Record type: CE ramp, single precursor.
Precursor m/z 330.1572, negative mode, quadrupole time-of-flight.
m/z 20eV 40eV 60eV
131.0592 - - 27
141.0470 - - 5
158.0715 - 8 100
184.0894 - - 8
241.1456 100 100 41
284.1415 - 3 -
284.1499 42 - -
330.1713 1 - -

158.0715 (C9H8N3-) becomes the base peak at high energy, while 241.1456 (C14H17N4-) holds that role at low energy.
Adduct: [M+HCOO]-
Fragments: 284.1499 C15H18N5O-; 241.1456 C14H17N4-; 158.0715 C9H8N3-
Formula: C15H19N5O
Smiles: Cc1cccc2c(NC3CCCN(C(N)=O)C3)ncnc12
Name: 3-[(8-methylquinazolin-4-yl)amino]piperidine-1-carboxamide
